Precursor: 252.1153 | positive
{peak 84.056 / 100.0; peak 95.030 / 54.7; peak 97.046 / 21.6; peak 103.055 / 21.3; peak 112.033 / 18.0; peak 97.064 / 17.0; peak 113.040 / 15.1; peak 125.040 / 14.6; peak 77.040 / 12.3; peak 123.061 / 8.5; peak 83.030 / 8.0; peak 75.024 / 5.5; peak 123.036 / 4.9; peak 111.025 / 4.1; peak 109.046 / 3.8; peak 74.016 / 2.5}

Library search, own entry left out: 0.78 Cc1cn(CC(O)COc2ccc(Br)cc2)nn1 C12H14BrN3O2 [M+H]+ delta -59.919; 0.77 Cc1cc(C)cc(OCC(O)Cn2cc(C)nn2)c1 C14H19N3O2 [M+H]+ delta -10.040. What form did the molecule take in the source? [M+H]+. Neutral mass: 251.1070. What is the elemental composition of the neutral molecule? C12H14FN3O2. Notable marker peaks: 109.046 = fluorobenzyl. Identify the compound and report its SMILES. Cc1cn(CC(O)COc2ccc(F)cc2)nn1. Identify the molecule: 1-(4-fluorophenoxy)-3-(4-methyl-1H-1,2,3-triazol-1-yl)propan-2-ol. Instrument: Bruker timsTOF Pro 2. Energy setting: 40 eV.
